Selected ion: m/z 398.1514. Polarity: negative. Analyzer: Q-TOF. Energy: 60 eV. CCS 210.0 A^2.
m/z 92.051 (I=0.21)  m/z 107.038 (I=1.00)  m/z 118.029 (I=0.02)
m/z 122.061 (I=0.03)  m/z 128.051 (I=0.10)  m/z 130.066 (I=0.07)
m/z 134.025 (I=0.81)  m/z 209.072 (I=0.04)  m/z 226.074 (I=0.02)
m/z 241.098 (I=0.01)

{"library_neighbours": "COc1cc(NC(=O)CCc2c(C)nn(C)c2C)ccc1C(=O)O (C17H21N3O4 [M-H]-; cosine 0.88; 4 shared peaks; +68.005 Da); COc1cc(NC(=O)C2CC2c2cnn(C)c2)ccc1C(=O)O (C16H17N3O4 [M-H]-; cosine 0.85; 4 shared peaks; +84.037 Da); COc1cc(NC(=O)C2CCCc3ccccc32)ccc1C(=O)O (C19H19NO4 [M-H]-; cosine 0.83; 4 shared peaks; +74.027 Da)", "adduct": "[M-H]-", "formula": "C24H21N3O3", "smiles": "COc1ccccc1NC(=O)c1ccc(NC(=O)Cc2c[nH]c3ccccc23)cc1"}
